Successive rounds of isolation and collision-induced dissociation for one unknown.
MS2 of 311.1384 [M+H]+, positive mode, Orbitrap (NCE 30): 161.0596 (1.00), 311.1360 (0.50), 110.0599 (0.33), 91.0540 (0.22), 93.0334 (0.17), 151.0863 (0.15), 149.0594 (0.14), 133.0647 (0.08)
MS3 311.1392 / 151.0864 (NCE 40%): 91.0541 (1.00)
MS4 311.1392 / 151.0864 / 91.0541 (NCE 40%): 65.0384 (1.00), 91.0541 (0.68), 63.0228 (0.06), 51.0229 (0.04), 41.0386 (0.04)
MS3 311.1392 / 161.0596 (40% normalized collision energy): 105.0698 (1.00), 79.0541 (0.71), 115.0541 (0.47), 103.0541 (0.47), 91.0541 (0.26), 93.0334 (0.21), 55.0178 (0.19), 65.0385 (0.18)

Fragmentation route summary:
C18H19N2O3+, minus C10H8O2 gives C8H11N2O+, minus CH4N2O gives C7H7+
C18H19N2O3+, minus C8H10N2O gives C10H9O2+
{"formula": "C18H18N2O3", "smiles": "C(NC(=O)NCC(c1ccco1)c1ccco1)c1ccccc1"}
